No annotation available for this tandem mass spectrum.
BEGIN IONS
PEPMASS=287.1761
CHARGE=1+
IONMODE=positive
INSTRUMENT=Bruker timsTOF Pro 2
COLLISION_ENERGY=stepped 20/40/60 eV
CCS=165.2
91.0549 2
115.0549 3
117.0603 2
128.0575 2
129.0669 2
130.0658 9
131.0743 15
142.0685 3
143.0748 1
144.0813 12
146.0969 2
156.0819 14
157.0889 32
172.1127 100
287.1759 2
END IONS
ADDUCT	[M+H]+
FORMULA	C17H22N2O2
SMILES	CC(Cc1cn(C)c2ccccc12)NC(=O)C1CCOC1
NAME	N-[1-(1-methyl-1H-indol-3-yl)propan-2-yl]oxolane-3-carboxamide
